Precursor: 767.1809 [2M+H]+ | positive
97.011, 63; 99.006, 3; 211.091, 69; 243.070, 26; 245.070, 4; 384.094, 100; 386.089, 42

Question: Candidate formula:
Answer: C17H19ClFN3O2S
Question: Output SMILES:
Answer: CCN(CC(=O)NCc1cccs1)CC(=O)Nc1cc(Cl)ccc1F
Question: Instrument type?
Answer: Bruker timsTOF Pro 2
Question: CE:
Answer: 20/40/60 eV combined
Question: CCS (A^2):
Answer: 259.9
